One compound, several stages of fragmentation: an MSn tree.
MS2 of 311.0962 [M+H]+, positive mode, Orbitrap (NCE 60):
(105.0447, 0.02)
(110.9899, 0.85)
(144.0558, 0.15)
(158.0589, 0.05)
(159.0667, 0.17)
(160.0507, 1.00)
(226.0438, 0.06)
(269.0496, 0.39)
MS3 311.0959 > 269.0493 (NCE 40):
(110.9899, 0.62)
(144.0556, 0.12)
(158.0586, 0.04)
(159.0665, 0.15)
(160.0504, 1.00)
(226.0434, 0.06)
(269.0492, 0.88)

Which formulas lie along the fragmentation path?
C16H15N4OS+ -(C3H6)-> C13H9N4OS+
Formula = C16H14N4OS
Smiles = CC(C)n1cnc2ccc(-c3noc(-c4cccs4)n3)cc21
Name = 1-(PROPAN-2-YL)-6-[5-(THIOPHEN-2-YL)-1,2,4-OXADIAZOL-3-YL]-1H-1,3-BENZODIAZOLE
